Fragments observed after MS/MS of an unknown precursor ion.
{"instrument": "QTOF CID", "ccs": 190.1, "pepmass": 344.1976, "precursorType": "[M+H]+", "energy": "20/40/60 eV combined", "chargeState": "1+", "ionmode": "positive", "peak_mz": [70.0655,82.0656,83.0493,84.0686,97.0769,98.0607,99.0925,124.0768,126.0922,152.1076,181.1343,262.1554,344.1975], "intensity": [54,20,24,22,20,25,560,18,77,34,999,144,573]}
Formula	C19H25N3O3
Groups	amide, tertiary amine, benzene ring, piperazine
Smiles	O=C(C1CCC1)N1CCN(CC(=O)N2CCOc3ccccc32)CC1
